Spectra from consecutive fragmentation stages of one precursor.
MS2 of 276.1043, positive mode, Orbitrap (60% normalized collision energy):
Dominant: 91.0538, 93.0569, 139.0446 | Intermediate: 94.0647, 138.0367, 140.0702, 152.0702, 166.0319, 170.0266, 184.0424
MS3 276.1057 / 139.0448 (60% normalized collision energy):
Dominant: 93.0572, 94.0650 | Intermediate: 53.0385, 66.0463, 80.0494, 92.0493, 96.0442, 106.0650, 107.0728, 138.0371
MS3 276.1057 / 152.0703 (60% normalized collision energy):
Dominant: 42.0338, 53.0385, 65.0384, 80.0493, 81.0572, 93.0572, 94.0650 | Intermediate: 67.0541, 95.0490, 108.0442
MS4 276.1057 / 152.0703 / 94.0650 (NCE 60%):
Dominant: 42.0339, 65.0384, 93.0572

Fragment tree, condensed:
C15H18NO2S+, minus C8H9O2 gives C7H9NS+
C15H18NO2S+, minus C7H8S gives C8H10NO2+, minus C2H2O2 gives C6H8N+
adduct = [M+H]+
formula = C15H17NO2S
smiles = c1(OC)nc(C)cc(OC)c1SCc1ccccc1
